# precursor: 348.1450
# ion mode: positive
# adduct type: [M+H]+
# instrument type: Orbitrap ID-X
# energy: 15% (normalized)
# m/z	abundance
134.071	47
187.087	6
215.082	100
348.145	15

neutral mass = 347.1382
candidate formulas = C19H17N5O2 (-1.4 ppm), C10H25N3O8S (+4.3 ppm), C15H26Cl2F3N (-4.9 ppm); 34 CHNOPSFCl formulas within 5 ppm
formula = C19H17N5O2
fragments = 215.082 C12H11N2O2+, 187.087 C11H11N2O+, 134.071 C7H8N3+
groups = amide; benzene ring; imidazole; pyrimidine
name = N-(1H-benzimidazol-2-yl)-2-(4-oxoquinazolin-3(4H)-yl)butanamide
smiles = O=c1c2ccccc2ncn1C(CC)C(=O)Nc1nc2ccccc2[nH]1
